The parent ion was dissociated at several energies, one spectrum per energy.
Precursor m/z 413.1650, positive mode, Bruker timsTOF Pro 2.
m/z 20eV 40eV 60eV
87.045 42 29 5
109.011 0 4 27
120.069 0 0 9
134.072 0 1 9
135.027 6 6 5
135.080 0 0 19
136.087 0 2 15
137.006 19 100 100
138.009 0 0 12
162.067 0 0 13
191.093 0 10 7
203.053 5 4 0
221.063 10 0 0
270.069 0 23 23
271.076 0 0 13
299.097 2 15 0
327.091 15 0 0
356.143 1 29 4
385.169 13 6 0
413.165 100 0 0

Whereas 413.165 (C21H25N4O3S+) is the most intense fragment under gentle conditions, 137.006 (C7H5OS+) prevails under harsh ones.
1. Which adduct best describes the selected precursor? [M+H]+
2. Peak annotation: 385.169 C20H25N4O2S+, 356.143 C19H22N3O2S+, 327.091 C16H15N4O2S+, 299.097 C15H15N4OS+, 270.069 C14H12N3OS+, 191.093 C9H11N4O+, 162.067 C8H8N3O+, 137.006 C7H5OS+
3. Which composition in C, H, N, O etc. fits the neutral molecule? C21H24N4O3S
4. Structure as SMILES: C1CN(c2ccc(NC(=O)c3ccccc3SCC3CCCO3)cn2)CC(=O)N1
